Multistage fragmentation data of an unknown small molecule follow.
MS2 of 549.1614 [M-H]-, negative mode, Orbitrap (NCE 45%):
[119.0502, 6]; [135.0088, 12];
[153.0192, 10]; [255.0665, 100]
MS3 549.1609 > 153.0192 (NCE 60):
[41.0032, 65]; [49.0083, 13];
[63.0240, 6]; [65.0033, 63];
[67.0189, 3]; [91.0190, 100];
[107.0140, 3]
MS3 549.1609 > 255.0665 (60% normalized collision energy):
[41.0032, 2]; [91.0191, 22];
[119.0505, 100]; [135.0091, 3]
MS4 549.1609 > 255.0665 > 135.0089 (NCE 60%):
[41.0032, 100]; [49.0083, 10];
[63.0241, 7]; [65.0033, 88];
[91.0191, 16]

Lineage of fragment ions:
C26H29O13- -(C19H24O9)-> C7H5O4-
C26H29O13- -(C11H18O9)-> C15H11O4- -(C8H8O)-> C7H3O3-
Formula	C26H30O13
Class	Phenylpropanoids and polyketides / Flavonoids
Smiles	C1(OC2C(Oc3ccc(C4CC(=O)c5ccc(O)cc5O4)cc3)OC(CO)C(O)C2O)OCC(O)(CO)C1O
Name	Liquiritin apioside
